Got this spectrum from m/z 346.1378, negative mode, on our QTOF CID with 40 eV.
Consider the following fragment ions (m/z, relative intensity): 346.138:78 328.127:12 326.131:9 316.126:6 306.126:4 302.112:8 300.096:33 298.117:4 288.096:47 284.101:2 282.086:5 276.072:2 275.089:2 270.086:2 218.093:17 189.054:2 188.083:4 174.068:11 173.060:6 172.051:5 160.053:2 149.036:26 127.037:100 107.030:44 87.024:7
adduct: [M-H]-
candidate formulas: C11H19F2N9S (-0.4 ppm), C9H21F3N7O2P (+1.2 ppm), C12H27ClFN3O3S (+1.5 ppm), C18H19F2N3O2 (+1.6 ppm), C8H23ClFN9OS (+9.2 ppm); 61 CHNOPSFCl formulas within 10 ppm
formula: C18H19F2N3O2
precursor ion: C18H18F2N3O2-
fragments: 288.096 C15H12F2N3O-; 127.037 C7H5F2-; 107.030 C7H4F-
smiles: Cc1nc(N2CCOCC2)ccc1NC(=O)c1cccc(C(F)F)c1
name: 3-(difluoromethyl)-N-[2-methyl-6-(morpholin-4-yl)pyridin-3-yl]benzamide
